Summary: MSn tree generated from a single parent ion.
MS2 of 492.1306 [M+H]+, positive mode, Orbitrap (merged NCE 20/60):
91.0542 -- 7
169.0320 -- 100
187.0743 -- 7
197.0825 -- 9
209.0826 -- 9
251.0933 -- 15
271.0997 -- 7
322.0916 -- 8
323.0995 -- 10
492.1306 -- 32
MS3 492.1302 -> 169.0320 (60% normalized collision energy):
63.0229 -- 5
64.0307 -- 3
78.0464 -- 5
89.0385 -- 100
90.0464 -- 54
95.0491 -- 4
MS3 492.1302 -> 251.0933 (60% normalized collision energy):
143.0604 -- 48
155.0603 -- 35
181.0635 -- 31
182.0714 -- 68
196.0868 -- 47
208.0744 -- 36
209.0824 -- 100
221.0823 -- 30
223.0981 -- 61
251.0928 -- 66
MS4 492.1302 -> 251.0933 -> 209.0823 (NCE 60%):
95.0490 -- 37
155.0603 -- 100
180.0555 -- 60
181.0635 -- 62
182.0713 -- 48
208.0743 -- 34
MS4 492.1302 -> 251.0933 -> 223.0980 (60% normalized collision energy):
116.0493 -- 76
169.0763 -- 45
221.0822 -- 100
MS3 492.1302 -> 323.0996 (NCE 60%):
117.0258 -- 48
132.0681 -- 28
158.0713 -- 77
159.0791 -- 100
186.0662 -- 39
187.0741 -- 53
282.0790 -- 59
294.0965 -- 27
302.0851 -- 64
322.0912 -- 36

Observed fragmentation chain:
C22H21F3N5O3S+ -(C16H18FNO3S)-> C6H3F2N4+
FORMULA: C22H20F3N5O3S
SMILES: CS(=O)(=O)c1cccc(CNc2nc(Nc3ccc4c(c3)CCC(=O)N4)ncc2C(F)(F)F)c1
